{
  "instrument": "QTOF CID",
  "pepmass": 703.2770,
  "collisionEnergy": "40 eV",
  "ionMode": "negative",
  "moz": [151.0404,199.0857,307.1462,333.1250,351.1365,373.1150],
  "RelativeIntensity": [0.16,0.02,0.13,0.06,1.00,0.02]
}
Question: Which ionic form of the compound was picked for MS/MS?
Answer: [2M-H]-
Question: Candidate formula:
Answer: C20H20N2O4
Question: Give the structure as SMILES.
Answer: Cc1cc(NC(=O)C2CC=CCC2C(=O)O)ccc1Oc1cccnc1
Question: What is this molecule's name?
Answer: 6-{[3-methyl-4-(pyridin-3-yloxy)phenyl]carbamoyl}cyclohex-3-ene-1-carboxylic acid
